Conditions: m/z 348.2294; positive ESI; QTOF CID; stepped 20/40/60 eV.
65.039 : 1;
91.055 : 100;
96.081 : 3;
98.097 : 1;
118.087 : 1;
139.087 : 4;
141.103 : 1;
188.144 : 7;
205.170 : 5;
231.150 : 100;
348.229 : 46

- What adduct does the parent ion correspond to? [M+H]+
- Candidate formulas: C18H34ClNO3 (-1.7 ppm), C19H29N3O3 (+3.5 ppm), C9H27F2N9O3 (+4.7 ppm), C13H30N7O2P (+6.5 ppm); 19 CHNOPSFCl formulas within 10 ppm
- Which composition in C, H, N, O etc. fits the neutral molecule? C19H29N3O3
- Identify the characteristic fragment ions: 91.055 = benzyl/tropylium
- Write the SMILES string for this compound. CC(NC(=O)NCC1(CO)COC1)C1CCN(Cc2ccccc2)C1
